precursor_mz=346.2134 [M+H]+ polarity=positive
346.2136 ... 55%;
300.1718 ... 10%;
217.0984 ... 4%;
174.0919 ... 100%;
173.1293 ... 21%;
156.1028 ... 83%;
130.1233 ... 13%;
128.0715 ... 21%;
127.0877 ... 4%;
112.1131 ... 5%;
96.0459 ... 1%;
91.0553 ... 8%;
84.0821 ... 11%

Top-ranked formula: C19H27N3O3
Main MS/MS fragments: 174.0919 C11H12NO+; 173.1293 C8H17N2O2+; 156.1028 C8H14NO2+; 130.1233 C7H16NO+; 128.0715 C6H10NO2+
Groups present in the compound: lactam; urea; benzene ring; piperidine
Exam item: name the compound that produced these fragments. N-(1-benzyl-5-oxopyrrolidin-3-yl)-4-ethoxypiperidine-1-carboxamide
Translate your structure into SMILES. CCOC1CCN(C(=O)NC2CC(=O)N(Cc3ccccc3)C2)CC1
Which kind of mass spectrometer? Bruker timsTOF Pro 2
Energy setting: 20 eV
CCS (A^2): 188.8
